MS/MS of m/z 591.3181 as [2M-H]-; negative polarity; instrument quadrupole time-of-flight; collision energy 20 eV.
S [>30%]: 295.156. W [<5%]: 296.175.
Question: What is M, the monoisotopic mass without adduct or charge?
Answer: 296.1637
Question: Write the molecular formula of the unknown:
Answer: C17H20N4O
Question: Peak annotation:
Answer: 295.156 C17H19N4O-
